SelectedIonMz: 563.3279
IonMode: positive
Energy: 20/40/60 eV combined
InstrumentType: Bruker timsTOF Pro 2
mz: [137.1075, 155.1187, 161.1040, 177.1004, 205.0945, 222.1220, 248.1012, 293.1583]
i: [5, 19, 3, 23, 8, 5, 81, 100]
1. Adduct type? [2M+Na]+
2. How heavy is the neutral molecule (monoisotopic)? 270.1692
3. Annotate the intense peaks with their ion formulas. 293.1583 C12H22N4NaO3+, 248.1012 C10H15N3NaO3+, 177.1004 C8H14N2NaO+, 155.1187 C8H15N2O+, 137.1075 C8H13N2+
4. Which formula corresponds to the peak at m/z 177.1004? C8H14N2NaO+
5. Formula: C12H22N4O3
6. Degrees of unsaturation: 4
7. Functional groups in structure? amide, lactam, imide, tertiary amine, urea
8. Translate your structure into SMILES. CCNC(=O)NC(=O)CN(C)C1CCCCNC1=O
